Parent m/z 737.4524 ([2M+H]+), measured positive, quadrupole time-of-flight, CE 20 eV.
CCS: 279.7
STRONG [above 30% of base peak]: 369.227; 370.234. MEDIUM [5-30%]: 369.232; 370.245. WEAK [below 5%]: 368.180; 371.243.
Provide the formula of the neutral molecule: C21H28N4O2
